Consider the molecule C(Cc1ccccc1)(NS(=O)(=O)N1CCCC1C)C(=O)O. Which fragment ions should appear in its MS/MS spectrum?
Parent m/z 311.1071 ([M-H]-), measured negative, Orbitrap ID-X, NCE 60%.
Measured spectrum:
+ (<5%) | 79.9568 [O3S-],91.0548 [C7H7-],183.0114
++ (5-30%) | 63.9619 [O2S-],116.0501 [C8H6N-]
+++ (>30%) | 64.9697 [HO2S-],118.0657 [C8H8N-]
